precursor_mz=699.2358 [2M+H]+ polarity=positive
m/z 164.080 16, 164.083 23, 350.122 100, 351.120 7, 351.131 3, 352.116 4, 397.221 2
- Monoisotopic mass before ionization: 349.1150
- Top-ranked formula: C16H14F3N5O
- Interpreted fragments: 350.122 C16H15F3N5O+
- Unsaturation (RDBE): 11
- MS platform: Bruker timsTOF Pro 2
- Collision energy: 40 eV
- CCS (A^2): 241.4
